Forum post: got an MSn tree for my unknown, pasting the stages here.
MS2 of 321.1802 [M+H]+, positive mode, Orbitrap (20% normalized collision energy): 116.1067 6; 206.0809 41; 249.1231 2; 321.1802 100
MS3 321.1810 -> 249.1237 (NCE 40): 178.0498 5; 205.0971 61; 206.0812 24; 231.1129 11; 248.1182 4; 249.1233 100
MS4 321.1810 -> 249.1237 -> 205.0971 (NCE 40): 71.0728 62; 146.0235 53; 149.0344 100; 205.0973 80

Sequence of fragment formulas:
C17H25N2O4+ -(C4H8O)-> C13H17N2O3+ -(C2H4O)-> C11H13N2O2+
Which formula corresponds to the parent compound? C17H24N2O4. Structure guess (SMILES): CC1CCOCCN1C(=O)c1coc2c1C(=O)NCC(C)(C)C2.
